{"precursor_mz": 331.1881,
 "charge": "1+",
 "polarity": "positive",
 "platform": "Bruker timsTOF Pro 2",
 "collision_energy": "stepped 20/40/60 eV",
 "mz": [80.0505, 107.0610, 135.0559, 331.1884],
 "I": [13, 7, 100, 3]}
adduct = [M+H]+
neutral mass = 330.1804
candidate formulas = C16H22N6O2 (+1.2 ppm), C10H28Cl2N8 (-1.7 ppm), C11H23ClN10 (+3.8 ppm); 36 CHNOPSFCl formulas within 10 ppm
formula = C16H22N6O2
smiles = CNc1ccc(C(=O)N2CCCC(c3nc(N(C)C)no3)C2)cn1
